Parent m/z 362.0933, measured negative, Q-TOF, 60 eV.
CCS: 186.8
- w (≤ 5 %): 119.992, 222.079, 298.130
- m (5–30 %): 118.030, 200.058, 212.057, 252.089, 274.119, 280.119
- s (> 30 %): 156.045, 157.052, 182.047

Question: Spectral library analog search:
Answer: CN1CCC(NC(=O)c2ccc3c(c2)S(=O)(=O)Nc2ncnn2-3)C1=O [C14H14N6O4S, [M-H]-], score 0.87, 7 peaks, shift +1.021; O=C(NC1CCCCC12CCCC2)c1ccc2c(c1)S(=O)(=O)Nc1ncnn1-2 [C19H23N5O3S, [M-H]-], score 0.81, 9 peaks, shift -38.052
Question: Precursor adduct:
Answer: [M-H]-
Question: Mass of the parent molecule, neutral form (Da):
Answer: 363.1001
Question: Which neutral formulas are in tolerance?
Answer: C15H17N5O4S (+1.2 ppm), C12H18FN5O5S (-1.9 ppm), C17H18ClN3O4 (+5.5 ppm), C9H17ClF3N7O3 (-7.6 ppm), C12H21N5O4S2 (-8.0 ppm); 107 CHNOPSFCl formulas within 10 ppm
Question: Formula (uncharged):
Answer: C15H17N5O4S
Question: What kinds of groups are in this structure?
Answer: amide, alcohol, sulfonamide, benzene ring
Question: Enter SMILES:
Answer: O=C(NC1CCCCC1O)c1ccc2c(c1)S(=O)(=O)Nc1ncnn1-2
